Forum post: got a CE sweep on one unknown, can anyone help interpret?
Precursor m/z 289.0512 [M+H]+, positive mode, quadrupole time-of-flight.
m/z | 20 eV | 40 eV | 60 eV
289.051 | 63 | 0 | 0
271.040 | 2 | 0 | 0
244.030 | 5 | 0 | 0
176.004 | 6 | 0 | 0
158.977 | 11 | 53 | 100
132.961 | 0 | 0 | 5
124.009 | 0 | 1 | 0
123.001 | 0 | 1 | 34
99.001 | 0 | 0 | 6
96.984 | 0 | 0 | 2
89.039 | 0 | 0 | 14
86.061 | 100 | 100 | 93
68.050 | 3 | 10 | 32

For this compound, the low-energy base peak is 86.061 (C4H8NO+) and the high-energy base peak is 158.977 (C7H5Cl2+).
- Which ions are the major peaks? 158.977 C7H5Cl2+; 123.001 C7H4Cl+; 89.039 C7H5+; 86.061 C4H8NO+; 68.050 C4H6N+
- Which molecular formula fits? C12H14Cl2N2O2
- Any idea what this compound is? N-[(2,4-dichlorophenyl)methyl]-4-hydroxypyrrolidine-2-carboxamide
- Output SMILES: O=C(NCc1ccc(Cl)cc1Cl)C1CC(O)CN1
